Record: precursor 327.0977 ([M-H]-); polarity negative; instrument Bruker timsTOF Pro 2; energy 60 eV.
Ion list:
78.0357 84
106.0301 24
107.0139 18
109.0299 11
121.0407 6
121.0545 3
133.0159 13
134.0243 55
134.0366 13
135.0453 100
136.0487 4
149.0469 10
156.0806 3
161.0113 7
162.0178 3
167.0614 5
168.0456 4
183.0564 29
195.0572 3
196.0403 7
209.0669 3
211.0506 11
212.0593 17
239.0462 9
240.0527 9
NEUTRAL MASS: 328.1059
FORMULA: C17H16N2O5
SMILES: CC(NC(=O)c1ccc(C(=O)O)nc1)c1ccc2c(c1)OCCO2
